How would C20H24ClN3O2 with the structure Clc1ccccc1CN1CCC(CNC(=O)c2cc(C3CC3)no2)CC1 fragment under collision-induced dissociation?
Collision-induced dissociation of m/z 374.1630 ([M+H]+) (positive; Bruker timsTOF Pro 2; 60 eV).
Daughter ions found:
<data>
  <Peak mz="125.016" intensity="1.00" label="C7H6Cl+"/>
  <Peak mz="89.039" intensity="0.11" label="C7H5+"/>
  <Peak mz="99.000" intensity="0.06"/>
  <Peak mz="96.082" intensity="0.02" label="C6H10N+"/>
</data>
CCS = 195.6
